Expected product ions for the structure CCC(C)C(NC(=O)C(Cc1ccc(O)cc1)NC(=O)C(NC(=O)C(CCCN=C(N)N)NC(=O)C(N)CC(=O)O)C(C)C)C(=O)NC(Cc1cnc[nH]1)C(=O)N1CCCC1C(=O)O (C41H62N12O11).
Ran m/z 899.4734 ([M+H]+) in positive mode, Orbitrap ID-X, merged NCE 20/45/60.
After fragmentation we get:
tall [>30%]: [110.0712 255.1095 70.0650 156.0769]
medium [5-30%]: [136.0756 88.0391 272.1361 113.0709]
